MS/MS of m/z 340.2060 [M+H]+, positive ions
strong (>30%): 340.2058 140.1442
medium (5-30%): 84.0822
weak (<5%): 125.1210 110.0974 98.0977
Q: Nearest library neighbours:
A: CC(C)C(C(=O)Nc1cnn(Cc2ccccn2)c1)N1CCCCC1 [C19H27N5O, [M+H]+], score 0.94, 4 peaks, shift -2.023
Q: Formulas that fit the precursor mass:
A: C17H26F5N (+0.5 ppm), C17H29N3O2S (+2.0 ppm), C22H26FNO (-3.3 ppm), C13H29N3O7 (-5.4 ppm), C17H26FN3O3 (+8.6 ppm); 28 CHNOPSFCl formulas within 10 ppm
Q: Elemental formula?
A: C17H29N3O2S
Q: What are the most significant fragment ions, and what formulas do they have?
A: 140.1442 C9H18N+, 98.0977 C6H12N+, 84.0822 C5H10N+
Q: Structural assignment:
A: CNS(=O)(=O)c1ccccc1CNC1CCN(CC(C)C)CC1
Q: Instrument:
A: Bruker timsTOF Pro 2
Q: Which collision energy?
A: 20/40/60 eV combined
Q: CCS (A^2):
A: 175.1
